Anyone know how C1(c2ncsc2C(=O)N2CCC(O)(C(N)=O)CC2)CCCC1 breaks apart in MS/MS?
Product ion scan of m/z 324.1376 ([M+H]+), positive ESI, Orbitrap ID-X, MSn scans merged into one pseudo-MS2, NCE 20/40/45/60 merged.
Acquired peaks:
# s, above 30% of base peak
91.0542; 162.0371; 180.0477; 324.1369
# m, 5-30%
65.0385; 67.0541; 93.0698; 102.0463; 118.0650; 119.0491; 125.0418; 127.0863; 130.0650; 135.0262; 136.0215; 279.1164
